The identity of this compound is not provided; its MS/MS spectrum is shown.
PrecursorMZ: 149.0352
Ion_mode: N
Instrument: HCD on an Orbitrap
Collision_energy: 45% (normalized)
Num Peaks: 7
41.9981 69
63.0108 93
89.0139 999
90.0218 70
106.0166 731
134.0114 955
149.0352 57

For [M-H]- the neutral molecule weighs 149.0352 + 1.0073 = 150.0425.
No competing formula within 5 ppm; C7H6N2O2 fits at -3.0 ppm with RDBE 6.
What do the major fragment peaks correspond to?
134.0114 C6H2N2O2-, loss of a methyl radical (CH3)
106.0166 C5H2N2O-, loss of C2H3O
90.0218 C5H2N2-, loss of C2H3O2
89.0139 C5HN2-, loss of C2H4O2
63.0108 C4HN-, loss of C3H4NO2
41.9981 CNO-, loss of C6H5NO; cyanate
Assign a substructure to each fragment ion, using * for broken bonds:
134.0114 *Oc1cc[nH]c(=O)c1C#N
Predominant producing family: Euphorbiaceae
What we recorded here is 3-Pyridinecarbonitrile, 1,2-dihydro-4-methoxy-2-oxo-, with formula C7H6N2O2 and SMILES COc1cc[nH]c(=O)c1C#N.
